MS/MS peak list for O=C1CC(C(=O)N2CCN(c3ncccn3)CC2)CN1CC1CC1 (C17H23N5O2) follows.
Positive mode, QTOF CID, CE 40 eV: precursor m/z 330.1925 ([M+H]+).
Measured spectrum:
    (84.045, 7) = C4H6NO+
    (84.081, 28) = C5H10N+
    (98.060, 5) = C5H8NO+
    (122.072, 67) = C6H8N3+
    (126.055, 20) = C6H8NO2+
    (138.056, 14) = C7H8NO2+
    (148.087, 100) = C8H10N3+
    (149.085, 27) = C9H11NO+
    (163.098, 7) = C8H11N4+
    (165.114, 46) = C8H13N4+
    (180.102, 5) = C10H14NO2+
    (191.094, 4) = C9H11N4O+
    (219.125, 9) = C11H15N4O+
    (247.120, 42) = C12H15N4O2+
    (259.119, 17) = C13H15N4O2+
    (276.147, 8) = C13H18N5O2+
CCS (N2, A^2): 170.9
